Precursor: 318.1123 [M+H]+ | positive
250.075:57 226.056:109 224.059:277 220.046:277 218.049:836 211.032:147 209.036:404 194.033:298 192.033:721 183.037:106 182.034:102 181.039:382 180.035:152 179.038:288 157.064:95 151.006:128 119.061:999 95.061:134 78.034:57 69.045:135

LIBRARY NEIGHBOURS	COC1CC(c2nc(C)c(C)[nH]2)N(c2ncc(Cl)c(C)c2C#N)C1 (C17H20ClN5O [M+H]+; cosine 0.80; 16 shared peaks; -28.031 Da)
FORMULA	C15H16ClN5O
FRAGMENTS	218.049 C11H9ClN3+; 209.036 C9H8ClN3O+; 192.033 C9H7ClN3+; 179.038 C9H8ClN2+; 119.061 C7H7N2+
SMILES	COC1CC(c2ncc[nH]2)N(c2ncc(Cl)c(C)c2C#N)C1
INSTRUMENT	Bruker timsTOF Pro 2
COLLISION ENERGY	40 eV
CCS	175.5
